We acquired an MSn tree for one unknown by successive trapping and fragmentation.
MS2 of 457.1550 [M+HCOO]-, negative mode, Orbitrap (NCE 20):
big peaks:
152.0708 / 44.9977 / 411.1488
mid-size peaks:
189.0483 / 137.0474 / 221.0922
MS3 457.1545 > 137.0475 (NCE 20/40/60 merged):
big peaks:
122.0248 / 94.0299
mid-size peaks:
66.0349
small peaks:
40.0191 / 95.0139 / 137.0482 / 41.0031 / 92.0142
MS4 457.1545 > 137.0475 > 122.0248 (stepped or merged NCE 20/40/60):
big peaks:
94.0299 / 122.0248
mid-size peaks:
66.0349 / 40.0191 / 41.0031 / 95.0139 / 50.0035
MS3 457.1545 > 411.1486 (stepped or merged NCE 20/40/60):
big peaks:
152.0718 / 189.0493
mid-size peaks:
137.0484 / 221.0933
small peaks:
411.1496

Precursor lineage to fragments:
C22H25N4O5S- -(CH2O2)-> C21H23N4O3S-
Question: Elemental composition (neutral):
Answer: C21H24N4O3S
Question: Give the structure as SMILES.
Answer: COc1cccc(NC(=O)NCCn2nc(-c3ccsc3)cc2C2CC2)c1OC
